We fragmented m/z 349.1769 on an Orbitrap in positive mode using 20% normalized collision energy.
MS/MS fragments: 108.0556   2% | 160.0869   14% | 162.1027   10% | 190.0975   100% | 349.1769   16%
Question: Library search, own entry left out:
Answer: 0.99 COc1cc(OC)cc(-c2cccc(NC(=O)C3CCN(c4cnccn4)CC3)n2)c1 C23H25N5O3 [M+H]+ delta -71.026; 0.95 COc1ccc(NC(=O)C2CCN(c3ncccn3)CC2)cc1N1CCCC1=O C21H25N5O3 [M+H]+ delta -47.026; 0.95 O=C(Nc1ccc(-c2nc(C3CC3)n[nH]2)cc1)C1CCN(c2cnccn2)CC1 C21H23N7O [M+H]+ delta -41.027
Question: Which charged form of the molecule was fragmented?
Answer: [M+H]+
Question: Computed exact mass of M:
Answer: 348.1699
Question: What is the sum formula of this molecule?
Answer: C19H20N6O
Question: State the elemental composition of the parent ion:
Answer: C19H21N6O+
Question: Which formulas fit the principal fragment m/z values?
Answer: 190.0975 C10H12N3O+; 162.1027 C9H12N3+; 160.0869 C9H10N3+
Question: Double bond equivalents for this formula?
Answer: 13
Question: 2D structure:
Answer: O=C(Nc1ccc(-c2cnc[nH]2)cc1)C1CCN(c2cnccn2)CC1
